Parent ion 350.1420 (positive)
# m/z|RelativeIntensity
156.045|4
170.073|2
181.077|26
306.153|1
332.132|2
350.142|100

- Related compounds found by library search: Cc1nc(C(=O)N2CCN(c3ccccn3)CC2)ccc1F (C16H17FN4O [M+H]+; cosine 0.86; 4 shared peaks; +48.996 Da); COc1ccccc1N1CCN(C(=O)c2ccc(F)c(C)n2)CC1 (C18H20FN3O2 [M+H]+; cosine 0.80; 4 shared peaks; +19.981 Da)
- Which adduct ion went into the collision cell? [M+H]+
- Molecular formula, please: C16H17F2N5O2
- Substructure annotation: amide; pyridine; piperazine; pyrimidine; aryl fluoride
- Canonical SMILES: Cc1cc(C(=O)N2CCN(c3nc(C)c(F)c(=O)[nH]3)CC2)ncc1F
- Proper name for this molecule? 5-fluoro-2-[4-(5-fluoro-4-methylpyridine-2-carbonyl)piperazin-1-yl]-6-methyl-3,4-dihydropyrimidin-4-one
- MS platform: Orbitrap ID-X
- Energy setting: 20% (normalized)
